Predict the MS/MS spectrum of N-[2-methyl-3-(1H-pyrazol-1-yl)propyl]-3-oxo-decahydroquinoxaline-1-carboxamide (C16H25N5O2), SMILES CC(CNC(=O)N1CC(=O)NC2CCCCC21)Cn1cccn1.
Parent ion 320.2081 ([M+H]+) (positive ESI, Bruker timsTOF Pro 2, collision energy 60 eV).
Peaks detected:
Mz=123.092, rel_int=100, assignment=C7H11N2+
Mz=98.097, rel_int=95, assignment=C6H12N+
Mz=81.070, rel_int=67, assignment=C6H9+
Mz=81.045, rel_int=46, assignment=C4H5N2+
Mz=110.097, rel_int=30, assignment=C7H12N+
Mz=79.055, rel_int=24, assignment=C6H7+
Mz=101.035, rel_int=17, assignment=C3H5N2O2+
Mz=69.045, rel_int=14, assignment=C3H5N2+
Mz=127.123, rel_int=14, assignment=C7H15N2+
Mz=166.098, rel_int=10, assignment=C8H12N3O+
Mz=153.103, rel_int=10, assignment=C8H13N2O+
Mz=155.118, rel_int=9, assignment=C8H15N2O+
Mz=96.081, rel_int=9, assignment=C6H10N+
Mz=138.092, rel_int=9, assignment=C8H12NO+
Mz=181.097, rel_int=7, assignment=C9H13N2O2+
Mz=98.060, rel_int=4, assignment=C5H8NO+
Mz=77.039, rel_int=3, assignment=C6H5+
Mz=120.081, rel_int=3, assignment=C8H10N+
Mz=95.061, rel_int=2, assignment=C5H7N2+
